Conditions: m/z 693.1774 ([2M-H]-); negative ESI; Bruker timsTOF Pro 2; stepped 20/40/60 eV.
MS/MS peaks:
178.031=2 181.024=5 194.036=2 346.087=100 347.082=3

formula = C16H17N3O4S
smiles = O=C(NCCc1nc2c(s1)CCCC2)c1ccc([N+](=O)[O-])c(O)c1
